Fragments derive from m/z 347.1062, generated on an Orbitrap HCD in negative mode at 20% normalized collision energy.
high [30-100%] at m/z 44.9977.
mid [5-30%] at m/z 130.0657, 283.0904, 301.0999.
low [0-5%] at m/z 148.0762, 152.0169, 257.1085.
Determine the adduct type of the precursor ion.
[M+HCOO]-
What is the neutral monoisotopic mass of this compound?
302.1089
Give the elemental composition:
C16H18N2O2S
Can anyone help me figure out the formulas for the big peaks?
301.0999 C16H17N2O2S-; 283.0904 C16H15N2OS-; 152.0169 C7H6NOS-; 130.0657 C9H8N-
Can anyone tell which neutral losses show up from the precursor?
CH2O2 (formic acid from the adduct) to 301.0999
Functional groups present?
alcohol, urea, benzene ring, thiophene
SMILES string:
Cc1ccc(CNC(=O)NC2c3ccccc3CC2O)s1
Molecule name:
1-[(1R,2S)-2-hydroxy-2,3-dihydro-1H-inden-1-yl]-3-[(5-methylthiophen-2-yl)methyl]urea
